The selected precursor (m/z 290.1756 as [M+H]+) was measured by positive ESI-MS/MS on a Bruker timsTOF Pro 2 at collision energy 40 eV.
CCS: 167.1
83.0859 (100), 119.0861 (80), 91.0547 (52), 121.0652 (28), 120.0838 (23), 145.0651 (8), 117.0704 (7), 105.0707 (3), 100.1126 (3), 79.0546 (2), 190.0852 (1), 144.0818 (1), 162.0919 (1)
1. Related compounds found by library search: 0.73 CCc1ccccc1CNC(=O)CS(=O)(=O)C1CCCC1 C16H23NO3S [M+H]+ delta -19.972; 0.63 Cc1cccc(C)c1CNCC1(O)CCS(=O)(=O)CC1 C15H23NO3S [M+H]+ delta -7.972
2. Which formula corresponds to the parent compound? C17H23NO3
3. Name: 3-(cyclohexylcarbamoyl)-2-methyl-2-phenylpropanoic acid
4. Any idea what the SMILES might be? c1cccc(C(C)(CC(=O)NC2CCCCC2)C(=O)O)c1
